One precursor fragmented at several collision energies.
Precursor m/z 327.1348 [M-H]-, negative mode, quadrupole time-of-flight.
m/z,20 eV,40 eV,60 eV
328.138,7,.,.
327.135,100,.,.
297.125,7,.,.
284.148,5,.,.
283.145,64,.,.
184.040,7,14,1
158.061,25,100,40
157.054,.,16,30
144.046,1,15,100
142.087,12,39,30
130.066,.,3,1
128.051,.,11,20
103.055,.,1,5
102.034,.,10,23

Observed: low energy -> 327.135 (C18H19N2O4-) base peak; high energy -> 144.046 (C9H6NO-) base peak.
Main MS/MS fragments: 283.145 C17H19N2O2-, 184.040 C11H6NO2-, 158.061 C10H8NO-, 157.054 C10H7NO-, 144.046 C9H6NO-, 142.087 C7H12NO2-, 128.051 C9H6N-
Which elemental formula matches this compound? C18H20N2O4
Structure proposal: CC1CN(C(=O)Cn2ccc(=O)c3ccccc32)CC1(C)C(=O)O
